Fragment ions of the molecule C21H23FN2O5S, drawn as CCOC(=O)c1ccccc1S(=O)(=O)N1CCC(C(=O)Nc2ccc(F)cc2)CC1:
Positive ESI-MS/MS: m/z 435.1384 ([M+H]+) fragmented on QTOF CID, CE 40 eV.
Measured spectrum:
Tall:
184.9912
Medium:
67.0544 [C5H7+] / 82.0652 [C5H8N+] / 121.0288 [C7H5O2+] / 168.9960 / 184.0069 / 196.0069 / 250.0532 [C12H12NO3S+]
